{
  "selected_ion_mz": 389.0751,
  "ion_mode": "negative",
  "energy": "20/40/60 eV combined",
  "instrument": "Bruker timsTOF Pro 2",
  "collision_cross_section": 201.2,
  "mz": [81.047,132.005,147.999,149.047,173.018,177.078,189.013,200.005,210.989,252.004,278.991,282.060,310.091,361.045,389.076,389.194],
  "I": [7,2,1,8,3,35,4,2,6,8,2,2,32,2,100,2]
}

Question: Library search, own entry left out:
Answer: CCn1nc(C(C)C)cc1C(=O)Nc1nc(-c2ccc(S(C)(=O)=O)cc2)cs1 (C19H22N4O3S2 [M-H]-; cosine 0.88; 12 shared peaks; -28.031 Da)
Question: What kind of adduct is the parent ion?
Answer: [M-H]-
Question: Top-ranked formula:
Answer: C17H18N4O3S2
Question: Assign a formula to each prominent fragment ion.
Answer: 310.091 C16H14N4OS-, 252.004 C10H8N2O2S2-, 81.047 C4H5N2-
Question: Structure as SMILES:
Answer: CCn1nc(C)cc1C(=O)Nc1nc(-c2ccc(S(C)(=O)=O)cc2)cs1
